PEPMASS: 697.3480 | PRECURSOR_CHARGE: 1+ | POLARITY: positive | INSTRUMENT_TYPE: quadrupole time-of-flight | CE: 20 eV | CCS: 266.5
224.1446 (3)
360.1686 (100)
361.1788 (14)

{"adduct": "[2M+Na]+", "formula": "C20H23N3O2", "name": "[3-(1-benzyl-1,2,3,4-tetrahydroisoquinolin-2-yl)-3-oxopropyl]urea", "smiles": "NC(=O)NCCC(=O)N1CCc2ccccc2C1Cc1ccccc1"}
